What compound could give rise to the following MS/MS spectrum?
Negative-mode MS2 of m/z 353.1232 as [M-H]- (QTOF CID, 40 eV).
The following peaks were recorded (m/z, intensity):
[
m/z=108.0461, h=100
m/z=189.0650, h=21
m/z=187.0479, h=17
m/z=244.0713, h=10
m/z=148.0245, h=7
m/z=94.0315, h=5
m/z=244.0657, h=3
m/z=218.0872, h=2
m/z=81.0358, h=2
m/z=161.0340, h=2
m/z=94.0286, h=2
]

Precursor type [M-H]-; M(neutral) = 353.1232 + 1.0073 = 354.1305 Da.
Mass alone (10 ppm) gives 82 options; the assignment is C16H17F3N4O2, error +0.3 ppm, RDBE 9.
Identify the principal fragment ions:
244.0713 C10H9F3N3O-, loss of C6H7NO
189.0650 C8H8F3N2-, loss of C8H8N2O2
187.0479 C8H6F3N2-, loss of C8H10N2O2
148.0245 C5H3F3N2-, loss of C11H13N2O2
Cleaved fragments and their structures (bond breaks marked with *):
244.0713 *C(=O)NCC1CCc2nc(C(F)(F)F)cn2C1
189.0650 *C1CCc2nc(C(F)(F)F)cn2C1
187.0479 *C1CCc2nc(C(F)(F)F)cn2C1
Match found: C16H17F3N4O2 / O=C(Cn1ccccc1=O)NCC1CCc2nc(C(F)(F)F)cn2C1
